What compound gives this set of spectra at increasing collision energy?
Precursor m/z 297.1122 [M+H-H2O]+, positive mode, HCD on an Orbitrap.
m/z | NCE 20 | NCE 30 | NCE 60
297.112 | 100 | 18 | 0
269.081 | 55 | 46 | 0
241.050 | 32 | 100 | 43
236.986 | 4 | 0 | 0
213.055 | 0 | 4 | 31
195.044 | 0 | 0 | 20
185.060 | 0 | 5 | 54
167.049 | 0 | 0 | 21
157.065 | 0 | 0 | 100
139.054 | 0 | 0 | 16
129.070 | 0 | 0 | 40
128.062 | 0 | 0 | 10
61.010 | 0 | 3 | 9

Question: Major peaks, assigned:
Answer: 269.081 C16H13O4+, 241.050 C14H9O4+, 213.055 C13H9O3+, 195.044 C13H7O2+
Question: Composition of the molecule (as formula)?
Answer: C18H18O5
Question: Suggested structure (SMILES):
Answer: C(=O)(c1ccc(OCC)c(OCC)c1)c1ccccc1C(=O)O
